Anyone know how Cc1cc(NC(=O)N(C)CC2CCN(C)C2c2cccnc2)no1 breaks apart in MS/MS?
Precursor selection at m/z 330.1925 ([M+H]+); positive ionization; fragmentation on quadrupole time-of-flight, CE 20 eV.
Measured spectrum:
<mz_values>163.123 175.123 206.166 330.192</mz_values>
<intensity_values>0.19 0.08 1.00 0.08</intensity_values>
CCS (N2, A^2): 178.1
